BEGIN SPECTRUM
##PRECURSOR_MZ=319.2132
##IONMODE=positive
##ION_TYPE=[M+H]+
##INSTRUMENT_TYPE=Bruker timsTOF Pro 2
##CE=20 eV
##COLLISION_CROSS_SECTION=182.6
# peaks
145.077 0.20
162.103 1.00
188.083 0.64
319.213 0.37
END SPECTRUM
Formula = C17H26N4O2
Smiles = COC(CNC(=O)NCc1cn2c(C)cccc2n1)C(C)(C)C
